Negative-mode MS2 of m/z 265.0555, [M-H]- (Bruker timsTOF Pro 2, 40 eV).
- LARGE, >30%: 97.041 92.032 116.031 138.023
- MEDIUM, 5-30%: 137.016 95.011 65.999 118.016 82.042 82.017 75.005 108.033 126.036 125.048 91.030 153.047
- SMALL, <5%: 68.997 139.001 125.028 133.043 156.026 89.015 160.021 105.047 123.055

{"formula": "C8H9F3N4O3", "fragments": "139.001 C4H2F3O2-; 95.011 C3H2F3-; 92.032 C3H4F2N-; 75.005 C3HF2-; 68.997 C3HO2-; 65.999 C3NO-", "smiles": "Cn1cc(C(=O)NC(CC(=O)O)C(F)(F)F)nn1"}
